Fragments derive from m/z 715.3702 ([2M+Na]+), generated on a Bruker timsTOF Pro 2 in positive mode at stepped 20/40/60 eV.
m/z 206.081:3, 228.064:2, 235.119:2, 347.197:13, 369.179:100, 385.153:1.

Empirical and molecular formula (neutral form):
C19H26N2O4
Number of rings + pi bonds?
8
Resolved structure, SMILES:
c1ccc(OCC(=O)N(C)C)c(C(=O)N2CCCC3(CCOC3)C2)c1
Name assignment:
N,N-dimethyl-2-(2-{2-oxa-7-azaspiro[4.5]decane-7-carbonyl}phenoxy)acetamide
